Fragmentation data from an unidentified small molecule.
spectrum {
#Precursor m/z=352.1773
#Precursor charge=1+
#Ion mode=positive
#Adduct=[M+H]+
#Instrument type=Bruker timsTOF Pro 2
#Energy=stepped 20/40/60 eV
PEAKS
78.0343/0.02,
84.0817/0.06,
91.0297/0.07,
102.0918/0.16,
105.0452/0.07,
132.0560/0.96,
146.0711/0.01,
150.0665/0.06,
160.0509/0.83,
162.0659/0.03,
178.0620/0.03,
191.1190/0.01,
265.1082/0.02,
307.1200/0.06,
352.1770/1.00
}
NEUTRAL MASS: 351.1695
PRECURSOR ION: C19H22N5O2+
NEUTRAL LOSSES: C2H7N (dimethylamine or ethylamine) to 307.1200
FORMULA: C19H21N5O2
RDBE: 12
GROUPS: amide; tertiary amine; benzene ring; pyridine; imidazole
SMILES: CN(C)CC1CN(C(=O)c2ccnc3c2ncn3C)c2ccccc2O1
